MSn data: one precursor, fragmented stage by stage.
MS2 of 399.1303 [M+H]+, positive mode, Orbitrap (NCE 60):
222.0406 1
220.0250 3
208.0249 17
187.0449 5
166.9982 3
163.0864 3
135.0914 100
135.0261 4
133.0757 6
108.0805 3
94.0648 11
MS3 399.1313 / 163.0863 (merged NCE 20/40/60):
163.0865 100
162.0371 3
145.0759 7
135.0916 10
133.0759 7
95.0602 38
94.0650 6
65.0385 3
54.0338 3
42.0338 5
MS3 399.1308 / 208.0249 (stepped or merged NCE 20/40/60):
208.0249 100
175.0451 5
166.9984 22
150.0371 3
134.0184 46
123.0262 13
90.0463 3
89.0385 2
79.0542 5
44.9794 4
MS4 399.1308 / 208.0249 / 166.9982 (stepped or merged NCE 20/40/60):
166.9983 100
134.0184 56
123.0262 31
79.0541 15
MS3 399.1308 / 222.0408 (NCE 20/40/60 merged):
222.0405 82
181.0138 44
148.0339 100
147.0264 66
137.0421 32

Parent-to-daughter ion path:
C20H23N4OS2+, minus C11H12N2S2 gives C9H11N2O+
C20H23N4OS2+, minus C10H13N3O gives C10H10NS2+, minus C2H3N gives C8H7S2+
C20H23N4OS2+, minus C9H11N3O gives C11H12NS2+
Q: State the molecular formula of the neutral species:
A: C20H22N4OS2
Q: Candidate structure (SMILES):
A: Cc1nc(-c2cc3c(s2)CCN(C(=O)C2CCc4cnn(C)c4C2)C3)cs1
